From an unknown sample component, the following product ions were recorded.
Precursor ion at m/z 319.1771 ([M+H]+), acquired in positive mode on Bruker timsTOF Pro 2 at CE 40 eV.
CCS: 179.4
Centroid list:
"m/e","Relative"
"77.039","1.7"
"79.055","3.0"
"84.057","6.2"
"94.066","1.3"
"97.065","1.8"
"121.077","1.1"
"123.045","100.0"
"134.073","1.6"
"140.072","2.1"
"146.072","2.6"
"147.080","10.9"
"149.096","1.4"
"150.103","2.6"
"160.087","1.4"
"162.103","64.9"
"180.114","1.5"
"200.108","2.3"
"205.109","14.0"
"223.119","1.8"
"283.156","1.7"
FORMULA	C16H22N4O3
GROUPS	amide; alcohol; furan
SMILES	Cc1cc(C(=O)NCC2CC(c3nncn3C)CC2O)oc1C
